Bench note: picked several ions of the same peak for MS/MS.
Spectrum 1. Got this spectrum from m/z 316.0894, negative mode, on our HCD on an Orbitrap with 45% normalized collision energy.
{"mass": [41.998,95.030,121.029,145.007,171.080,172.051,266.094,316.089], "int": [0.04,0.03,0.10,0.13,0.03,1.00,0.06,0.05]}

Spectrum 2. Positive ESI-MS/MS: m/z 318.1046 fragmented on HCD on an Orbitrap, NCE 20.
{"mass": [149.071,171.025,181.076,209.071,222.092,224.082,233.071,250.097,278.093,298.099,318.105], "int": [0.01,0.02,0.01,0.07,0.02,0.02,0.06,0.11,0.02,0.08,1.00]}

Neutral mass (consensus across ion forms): 317.0967 from 316.0894 as [M-H]-, 317.0973 from 318.1046 as [M+H]+
1. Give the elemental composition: C16H13F2N3O2
2. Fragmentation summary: from the [M-H]- precursor, 172.051 C9H6N3O-, 121.029 C7H5O2-, 95.030 C6H4F-, 41.998 CNO-
3. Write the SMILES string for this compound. Cc1[nH]nc2cc(NC(=O)c3cccc(OC(F)F)c3)ccc12
